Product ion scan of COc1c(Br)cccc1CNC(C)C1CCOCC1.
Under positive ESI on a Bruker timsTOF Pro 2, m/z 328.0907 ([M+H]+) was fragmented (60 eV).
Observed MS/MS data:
strong (>30%): 89.0387 [C7H5+] 90.0469 [C7H6+] 91.0545 [C7H7+] 168.9654 [C7H6Br+]
medium (5-30%): 92.0624 [C7H8+]
weak (<5%): 105.0337 [C7H5O+] 120.0571 [C8H8O+]
